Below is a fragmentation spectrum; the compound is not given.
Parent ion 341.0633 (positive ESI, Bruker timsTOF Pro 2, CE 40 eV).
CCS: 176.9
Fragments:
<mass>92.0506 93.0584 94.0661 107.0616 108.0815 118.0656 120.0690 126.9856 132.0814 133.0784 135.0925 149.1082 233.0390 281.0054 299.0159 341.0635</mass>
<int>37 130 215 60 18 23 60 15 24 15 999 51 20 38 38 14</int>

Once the [M+H]+ adduct is accounted for, M = 341.0633 - 1.0073 = 340.0560 Da.
119 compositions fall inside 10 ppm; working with C14H16N2O4S2 (+2.6 ppm; RDBE 8).
Here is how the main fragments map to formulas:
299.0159 C11H11N2O4S2+, loss of propene (C3H6)
281.0054 C11H9N2O3S2+, loss of C3H8O
149.1082 C9H13N2+, loss of C5H4O4S2
135.0925 C8H11N2+, loss of C6H6O4S2
107.0616 C6H7N2+, loss of C8H10O4S2
94.0661 C6H8N+, loss of C8H9NO4S2
93.0584 C6H7N+, loss of C8H10NO4S2
92.0506 C6H6N+, loss of C8H11NO4S2
Fragment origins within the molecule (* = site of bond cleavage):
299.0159 *N(Cc1cccnc1)S(=O)(=O)c1csc(C(=O)O)c1
281.0054 *C(=O)c1cc(S(=O)(=O)N(*)Cc2cccnc2)cs1
149.1082 *N(Cc1cccnc1)C(C)C
107.0616 *N(*)Cc1cccnc1
These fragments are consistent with 4-[(propan-2-yl)[(pyridin-3-yl)methyl]sulfamoyl]thiophene-2-carboxylic acid, C14H16N2O4S2 (CC(C)N(Cc1cccnc1)S(=O)(=O)c1csc(C(=O)O)c1).
